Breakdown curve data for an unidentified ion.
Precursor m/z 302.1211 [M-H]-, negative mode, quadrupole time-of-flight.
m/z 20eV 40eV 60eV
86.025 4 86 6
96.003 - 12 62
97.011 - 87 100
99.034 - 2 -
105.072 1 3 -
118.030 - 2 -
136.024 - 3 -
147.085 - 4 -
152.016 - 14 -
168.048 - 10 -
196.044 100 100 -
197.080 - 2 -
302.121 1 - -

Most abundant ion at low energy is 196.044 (C9H10NO2S-); at high energy it is 97.011 (C5H5S-).
{"fragments": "196.044 C9H10NO2S-; 168.048 C8H10NOS-; 97.011 C5H5S-; 96.003 C5H4S-; 86.025 C3H4NO2-", "formula": "C17H21NO2S", "smiles": "CC(c1ccccc1)C(C)(O)C(=O)NCCc1cccs1"}
